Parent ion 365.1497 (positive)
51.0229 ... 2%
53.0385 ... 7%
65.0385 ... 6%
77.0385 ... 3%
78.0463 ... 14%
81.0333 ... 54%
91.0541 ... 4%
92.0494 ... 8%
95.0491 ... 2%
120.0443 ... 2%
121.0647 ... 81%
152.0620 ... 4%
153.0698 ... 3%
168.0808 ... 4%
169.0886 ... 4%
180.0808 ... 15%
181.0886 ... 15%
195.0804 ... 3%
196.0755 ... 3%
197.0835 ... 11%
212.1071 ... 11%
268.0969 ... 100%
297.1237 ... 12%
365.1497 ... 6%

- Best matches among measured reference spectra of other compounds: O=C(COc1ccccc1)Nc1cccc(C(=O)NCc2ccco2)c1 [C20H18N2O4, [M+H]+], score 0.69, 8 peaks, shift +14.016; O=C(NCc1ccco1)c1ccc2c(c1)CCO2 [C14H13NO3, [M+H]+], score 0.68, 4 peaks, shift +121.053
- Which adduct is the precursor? [M+H]+
- Identify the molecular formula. C21H20N2O4
- What's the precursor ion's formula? C21H21N2O4+
- Structure, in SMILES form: COc1ccc(CC(=O)Nc2cccc(C(=O)NCc3ccco3)c2)cc1
- Instrument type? Orbitrap ID-X, MSn scans merged into one pseudo-MS2
- Collision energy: merged NCE 15/20/40/60
